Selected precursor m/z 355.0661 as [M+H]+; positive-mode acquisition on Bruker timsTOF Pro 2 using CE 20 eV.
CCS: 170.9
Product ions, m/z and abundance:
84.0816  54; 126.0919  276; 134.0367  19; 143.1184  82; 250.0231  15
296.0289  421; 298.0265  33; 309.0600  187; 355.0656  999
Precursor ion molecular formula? C15H20BrN2O3+. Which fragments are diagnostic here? 84.0816 = tetrahydropyridinium (piperidine type). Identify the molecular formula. C15H19BrN2O3. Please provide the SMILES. CC(=O)NC1CCCN(C(C(=O)O)c2ccccc2Br)C1.
